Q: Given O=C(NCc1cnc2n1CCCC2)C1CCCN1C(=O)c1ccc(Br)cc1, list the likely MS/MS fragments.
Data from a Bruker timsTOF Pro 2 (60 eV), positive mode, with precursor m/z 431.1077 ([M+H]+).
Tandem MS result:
ProductMz:
135.092,182.944,107.061,123.092,120.069,94.053,108.081,118.066
INTENSITY:
100,10,7,7,3,3,3,2
CCS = 192.5
